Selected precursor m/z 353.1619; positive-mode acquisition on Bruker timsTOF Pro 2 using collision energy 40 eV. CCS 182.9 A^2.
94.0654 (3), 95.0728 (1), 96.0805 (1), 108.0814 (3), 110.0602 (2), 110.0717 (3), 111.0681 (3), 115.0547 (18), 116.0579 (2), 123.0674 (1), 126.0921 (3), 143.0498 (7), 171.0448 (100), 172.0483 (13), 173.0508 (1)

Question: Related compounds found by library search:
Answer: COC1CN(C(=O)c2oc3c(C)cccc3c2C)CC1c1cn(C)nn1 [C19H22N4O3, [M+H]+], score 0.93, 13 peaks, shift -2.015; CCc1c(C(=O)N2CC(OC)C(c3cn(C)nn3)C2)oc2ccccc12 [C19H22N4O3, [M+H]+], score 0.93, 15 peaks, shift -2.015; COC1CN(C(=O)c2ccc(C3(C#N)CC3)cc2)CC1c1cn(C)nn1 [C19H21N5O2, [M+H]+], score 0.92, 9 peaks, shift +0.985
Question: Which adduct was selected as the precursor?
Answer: [M+H]+
Question: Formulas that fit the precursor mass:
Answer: C16H27ClF2N2S (-1.5 ppm), C19H20N4O3 (+3.1 ppm), C17H22F2N4S (+3.7 ppm), C11H25ClN8OS (-4.1 ppm); 56 CHNOPSFCl formulas within 10 ppm
Question: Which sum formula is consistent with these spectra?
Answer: C19H20N4O3
Question: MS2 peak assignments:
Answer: 171.0448 C11H7O2+, 143.0498 C10H7O+, 115.0547 C9H7+
Question: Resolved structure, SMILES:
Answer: COC1CN(C(=O)c2occc2-c2ccccc2)CC1c1cn(C)nn1
Question: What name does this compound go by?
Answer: 4-[(3S,4S)-4-methoxy-1-(3-phenylfuran-2-carbonyl)pyrrolidin-3-yl]-1-methyl-1H-1,2,3-triazole
